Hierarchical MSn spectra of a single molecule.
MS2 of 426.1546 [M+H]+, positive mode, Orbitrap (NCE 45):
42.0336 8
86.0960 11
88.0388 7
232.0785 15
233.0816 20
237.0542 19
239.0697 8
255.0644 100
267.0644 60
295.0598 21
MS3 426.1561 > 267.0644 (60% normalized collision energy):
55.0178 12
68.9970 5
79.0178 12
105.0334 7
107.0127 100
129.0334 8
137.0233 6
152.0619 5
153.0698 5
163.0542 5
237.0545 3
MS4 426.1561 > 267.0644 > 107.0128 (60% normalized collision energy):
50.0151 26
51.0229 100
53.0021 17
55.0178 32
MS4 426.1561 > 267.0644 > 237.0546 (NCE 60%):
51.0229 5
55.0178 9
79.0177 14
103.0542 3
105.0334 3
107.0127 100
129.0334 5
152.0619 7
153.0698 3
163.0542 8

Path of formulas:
C23H24NO7+ -(C7H13NO3)-> C16H11O4+ -(CH2O)-> C15H9O3+
Q: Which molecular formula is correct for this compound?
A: C23H23NO7
Q: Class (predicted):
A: Flavones
Q: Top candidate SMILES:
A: CC(C)CC(NC(=O)COc1cc(O)c2c(=O)cc(-c3ccccc3)oc2c1)C(=O)O
